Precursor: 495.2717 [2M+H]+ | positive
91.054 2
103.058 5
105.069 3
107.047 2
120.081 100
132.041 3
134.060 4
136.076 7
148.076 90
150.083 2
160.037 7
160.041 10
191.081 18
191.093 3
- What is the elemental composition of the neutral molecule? C13H17N3O2
- Annotate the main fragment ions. 191.081 C10H11N2O2+, 160.041 C9H6NO2+, 148.076 C9H10NO+, 136.076 C8H10NO+, 134.060 C8H8NO+, 120.081 C8H10N+
- Informative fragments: 91.054 = benzyl/tropylium
- What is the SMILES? C=CCNC(=O)NCc1ccc(C(=O)NC)cc1
- Instrument: Bruker timsTOF Pro 2
- Which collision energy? 60 eV
- CCS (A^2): 212.8
